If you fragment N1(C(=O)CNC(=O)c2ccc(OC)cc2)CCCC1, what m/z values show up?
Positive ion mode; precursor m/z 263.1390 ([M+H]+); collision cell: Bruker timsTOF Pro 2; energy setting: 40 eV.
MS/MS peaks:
Big peaks [over 30%]: 135.044 [C8H7O2+]. Mid-size peaks [5 to 30%]: 107.049 [C7H7O+],77.039 [C6H5+],92.026 [C6H4O+]. Small peaks [up to 5%]: 72.081 [C4H10N+].
